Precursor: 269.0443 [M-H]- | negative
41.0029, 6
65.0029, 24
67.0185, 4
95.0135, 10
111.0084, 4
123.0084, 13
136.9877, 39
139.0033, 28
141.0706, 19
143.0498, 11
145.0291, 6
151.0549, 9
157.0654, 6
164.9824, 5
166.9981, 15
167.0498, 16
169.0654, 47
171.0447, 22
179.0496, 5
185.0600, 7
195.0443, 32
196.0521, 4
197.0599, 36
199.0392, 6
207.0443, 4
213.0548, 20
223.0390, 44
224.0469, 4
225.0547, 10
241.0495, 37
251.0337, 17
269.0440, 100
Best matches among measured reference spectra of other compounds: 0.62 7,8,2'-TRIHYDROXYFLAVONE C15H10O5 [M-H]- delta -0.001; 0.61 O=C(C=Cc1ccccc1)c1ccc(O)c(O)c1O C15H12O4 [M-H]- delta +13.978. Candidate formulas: C9H15ClO7 (+3.5 ppm), C13H9F3O3 (+4.4 ppm), C15H10O5 (-4.6 ppm); 20 CHNOPSFCl formulas within 5 ppm. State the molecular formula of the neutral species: C15H10O5. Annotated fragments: 251.0337 C15H7O4-, 241.0495 C14H9O4-, 223.0390 C14H7O3-. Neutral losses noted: H2O (water) to 251.0337; CO (carbon monoxide) to 241.0495. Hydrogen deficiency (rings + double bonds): 11. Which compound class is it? Flavonoids / Flavones. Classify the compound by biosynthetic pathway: Shikimates and Phenylpropanoids > Flavonoids > Flavones. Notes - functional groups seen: phenol, benzene ring. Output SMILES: O=c1cc(-c2ccccc2)oc2c(O)c(O)cc(O)c12. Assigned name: Norwogonin. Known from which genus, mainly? Scutellaria. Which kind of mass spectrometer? Orbitrap ID-X. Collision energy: NCE 45%.
